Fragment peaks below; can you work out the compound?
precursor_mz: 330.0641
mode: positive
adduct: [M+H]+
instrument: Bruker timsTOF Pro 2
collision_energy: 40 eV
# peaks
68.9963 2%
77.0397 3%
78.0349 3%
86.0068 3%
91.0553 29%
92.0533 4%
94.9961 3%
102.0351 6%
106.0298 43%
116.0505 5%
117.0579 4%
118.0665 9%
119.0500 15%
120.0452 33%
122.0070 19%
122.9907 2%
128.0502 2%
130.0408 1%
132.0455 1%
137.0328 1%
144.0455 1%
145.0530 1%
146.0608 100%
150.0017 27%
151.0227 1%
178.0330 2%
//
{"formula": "C12H10F3N5OS", "smiles": "N#Cc1ccccc1OCCSc1nnnn1CC(F)(F)F"}
